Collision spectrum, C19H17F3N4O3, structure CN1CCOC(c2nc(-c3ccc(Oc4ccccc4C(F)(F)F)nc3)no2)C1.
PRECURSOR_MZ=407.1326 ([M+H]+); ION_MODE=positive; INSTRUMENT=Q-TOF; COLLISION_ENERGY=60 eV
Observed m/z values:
> 30 % | 100.077 245.053
5–30 % | 70.066 72.082 95.030 197.052 225.047 240.057 260.064 261.047
≤ 5 % | 85.053 123.025 169.054 170.041 190.047 191.055 212.062 217.058 219.050
